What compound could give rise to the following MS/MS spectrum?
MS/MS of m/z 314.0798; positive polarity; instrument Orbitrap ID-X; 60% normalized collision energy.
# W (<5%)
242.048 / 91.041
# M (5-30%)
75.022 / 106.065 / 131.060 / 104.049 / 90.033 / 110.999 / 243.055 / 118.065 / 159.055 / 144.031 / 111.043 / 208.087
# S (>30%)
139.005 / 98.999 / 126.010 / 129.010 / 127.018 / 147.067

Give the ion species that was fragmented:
[M+H]+
Which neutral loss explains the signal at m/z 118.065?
C7H5ClN4O
Proposed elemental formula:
C15H12ClN5O
Double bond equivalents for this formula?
12
Identify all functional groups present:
amide; benzene ring; aryl chloride
Putative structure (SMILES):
CN(C(=O)c1nnn(-c2ccc(Cl)cc2)n1)c1ccccc1
